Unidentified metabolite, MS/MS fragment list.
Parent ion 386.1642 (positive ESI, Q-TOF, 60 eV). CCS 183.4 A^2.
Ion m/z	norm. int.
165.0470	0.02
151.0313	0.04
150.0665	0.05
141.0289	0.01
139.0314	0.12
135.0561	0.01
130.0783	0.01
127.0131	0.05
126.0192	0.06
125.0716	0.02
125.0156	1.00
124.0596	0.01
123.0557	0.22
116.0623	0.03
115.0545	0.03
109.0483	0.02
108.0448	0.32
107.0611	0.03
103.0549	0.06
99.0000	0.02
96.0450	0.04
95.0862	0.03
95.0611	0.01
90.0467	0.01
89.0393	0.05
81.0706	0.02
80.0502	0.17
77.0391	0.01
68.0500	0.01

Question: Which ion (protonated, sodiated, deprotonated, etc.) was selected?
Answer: [M+H]+
Question: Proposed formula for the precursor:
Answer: C21H25ClN3O2+
Question: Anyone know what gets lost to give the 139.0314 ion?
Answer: C13H17N3O2
Question: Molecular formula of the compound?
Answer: C21H24ClN3O2
Question: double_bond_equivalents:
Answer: 11
Question: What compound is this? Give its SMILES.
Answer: O=C(N1CCc2nc[nH]c(=O)c2C1)C1(Cc2cccc(Cl)c2)CCCCC1
